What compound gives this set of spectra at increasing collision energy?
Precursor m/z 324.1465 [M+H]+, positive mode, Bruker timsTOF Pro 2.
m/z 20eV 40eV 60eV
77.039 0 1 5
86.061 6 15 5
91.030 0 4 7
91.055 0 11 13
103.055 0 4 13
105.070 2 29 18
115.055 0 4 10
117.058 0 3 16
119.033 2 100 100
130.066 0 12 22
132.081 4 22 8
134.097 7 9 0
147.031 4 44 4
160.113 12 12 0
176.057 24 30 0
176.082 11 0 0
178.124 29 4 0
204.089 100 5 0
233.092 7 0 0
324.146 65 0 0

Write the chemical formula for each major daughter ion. 204.089 C9H10N5O+, 178.124 C11H16NO+, 176.057 C7H6N5O+, 160.113 C11H14N+, 147.031 C6H3N4O+, 132.081 C9H10N+, 130.066 C9H8N+, 117.058 C8H7N+. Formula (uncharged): C17H17N5O2. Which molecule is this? 2-phenyl-4-{1H-[1,2,3]triazolo[4,5-b]pyridine-5-carbonyl}-1,4-oxazepane. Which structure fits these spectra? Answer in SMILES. O=C(c1ccc2[nH]nnc2n1)N1CCCOC(c2ccccc2)C1.
